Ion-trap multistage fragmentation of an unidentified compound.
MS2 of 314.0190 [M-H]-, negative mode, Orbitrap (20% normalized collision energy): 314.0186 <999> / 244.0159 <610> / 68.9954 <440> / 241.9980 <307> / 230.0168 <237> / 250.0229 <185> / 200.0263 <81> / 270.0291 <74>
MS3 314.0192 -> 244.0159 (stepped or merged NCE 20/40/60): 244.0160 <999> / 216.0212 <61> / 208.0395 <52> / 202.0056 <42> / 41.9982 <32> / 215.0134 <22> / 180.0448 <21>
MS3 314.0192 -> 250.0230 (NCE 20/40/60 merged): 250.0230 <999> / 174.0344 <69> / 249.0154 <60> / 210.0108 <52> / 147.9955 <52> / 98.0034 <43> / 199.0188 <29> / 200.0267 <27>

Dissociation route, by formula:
C14H8ClF3NO2- -(CHF3)-> C13H7ClNO2-
C14H8ClF3NO2- -(CHFO2)-> C13H7ClF2N-
1. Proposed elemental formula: C14H9ClF3NO2
2. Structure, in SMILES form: O=C1Nc2ccc(Cl)cc2C(C#CC2CC2)(C(F)(F)F)O1
3. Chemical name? efavirenz
